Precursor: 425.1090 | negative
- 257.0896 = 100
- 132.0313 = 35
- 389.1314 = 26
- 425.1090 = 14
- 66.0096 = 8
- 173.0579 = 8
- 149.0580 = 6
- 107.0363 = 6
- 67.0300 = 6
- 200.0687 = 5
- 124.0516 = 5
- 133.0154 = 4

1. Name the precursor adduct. [M+Cl]-
2. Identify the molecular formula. C15H18N8O5
3. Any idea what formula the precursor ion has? C15H18ClN8O5-
4. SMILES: Nc1nc(-n2cc(C(=O)NC)cn2)nc2c1ncn2C1OC(CO)C(O)C1O
5. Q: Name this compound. Regadenoson
6. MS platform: Orbitrap ID-X, MSn scans merged into one pseudo-MS2
7. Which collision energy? merged NCE 20/30/40/60
